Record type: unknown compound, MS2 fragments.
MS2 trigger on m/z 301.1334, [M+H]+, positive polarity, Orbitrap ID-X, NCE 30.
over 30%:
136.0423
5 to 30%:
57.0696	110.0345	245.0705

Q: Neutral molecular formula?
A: C12H20N4O3S
Q: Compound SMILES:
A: CC(C)(C)n1cc(NC(=O)N2CCS(=O)(=O)CC2)cn1
